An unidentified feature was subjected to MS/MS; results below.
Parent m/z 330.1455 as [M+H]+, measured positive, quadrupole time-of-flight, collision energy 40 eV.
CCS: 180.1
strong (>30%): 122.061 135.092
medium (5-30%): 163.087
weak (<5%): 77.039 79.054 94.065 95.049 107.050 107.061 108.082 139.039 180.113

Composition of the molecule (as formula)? C17H19N3O4. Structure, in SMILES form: C1Cc2occc2C(C(=O)O)N1C(=O)Cc1n[nH]c2c1CCCC2. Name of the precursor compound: 5-[2-(4,5,6,7-tetrahydro-1H-indazol-3-yl)acetyl]-4H,5H,6H,7H-furo[3,2-c]pyridine-4-carboxylic acid.
